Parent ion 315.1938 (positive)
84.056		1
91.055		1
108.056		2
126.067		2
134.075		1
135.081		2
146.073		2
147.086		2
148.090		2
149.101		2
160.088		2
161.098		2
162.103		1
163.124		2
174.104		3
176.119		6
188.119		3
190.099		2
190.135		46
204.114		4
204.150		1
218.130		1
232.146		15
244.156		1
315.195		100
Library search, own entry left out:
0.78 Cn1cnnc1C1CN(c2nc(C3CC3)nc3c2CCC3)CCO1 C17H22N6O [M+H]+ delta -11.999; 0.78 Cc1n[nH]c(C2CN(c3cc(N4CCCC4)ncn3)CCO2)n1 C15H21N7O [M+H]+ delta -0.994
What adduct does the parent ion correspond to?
[M+H]+
Which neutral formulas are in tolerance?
C15H27ClN4O (-2.6 ppm), C16H22N6O (+3.2 ppm), C18H28F2S (-4.6 ppm), C13H26N6OS (-7.5 ppm); 22 CHNOPSFCl formulas within 10 ppm
What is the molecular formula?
C16H22N6O
What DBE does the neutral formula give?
9
Resolved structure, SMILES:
Cn1cnnc1C1CN(c2ncnc3c2CCCCC3)CCO1
Instrument:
Bruker timsTOF Pro 2
Which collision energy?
20/40/60 eV combined
Collision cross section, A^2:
167.7
